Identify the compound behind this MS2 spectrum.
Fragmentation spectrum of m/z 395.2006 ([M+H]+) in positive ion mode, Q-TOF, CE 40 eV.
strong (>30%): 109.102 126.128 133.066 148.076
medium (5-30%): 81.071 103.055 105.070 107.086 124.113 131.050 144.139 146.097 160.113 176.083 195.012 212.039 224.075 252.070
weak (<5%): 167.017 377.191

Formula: C20H30N2O4S
Smiles: O=C(CCc1ccc(S(=O)(=O)NC2CC2)cc1)NCC1(CO)CCCCC1
